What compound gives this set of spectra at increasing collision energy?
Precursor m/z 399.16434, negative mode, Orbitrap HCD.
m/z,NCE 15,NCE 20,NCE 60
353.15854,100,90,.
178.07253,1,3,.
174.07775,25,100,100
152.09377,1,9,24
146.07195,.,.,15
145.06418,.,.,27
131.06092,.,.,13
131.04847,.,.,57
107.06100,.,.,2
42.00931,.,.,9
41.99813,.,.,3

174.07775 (C8H8N5-) becomes the base peak at high energy, while 353.15854 (C15H17N10O-) holds that role at low energy.
Which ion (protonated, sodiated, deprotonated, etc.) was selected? [M+HCOO]-
Give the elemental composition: C15H18N10O
Give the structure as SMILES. Cc1nnnn1-c1cccc(NC(=O)NC2CCc3nnnn3CC2)c1
